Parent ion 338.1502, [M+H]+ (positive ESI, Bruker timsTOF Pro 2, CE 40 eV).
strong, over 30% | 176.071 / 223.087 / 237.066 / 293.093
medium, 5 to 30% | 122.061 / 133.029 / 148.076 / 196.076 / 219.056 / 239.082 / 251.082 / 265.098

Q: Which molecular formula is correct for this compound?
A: C19H19N3O3
Q: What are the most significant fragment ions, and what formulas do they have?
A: 293.093 C17H13N2O3+, 237.066 C14H9N2O2+, 223.087 C14H11N2O+, 176.071 C10H10NO2+, 148.076 C9H10NO+
Q: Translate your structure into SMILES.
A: CN(C)C(=O)c1cccc(C(=O)Nc2ccc3c(c2)NC(=O)CC3)c1
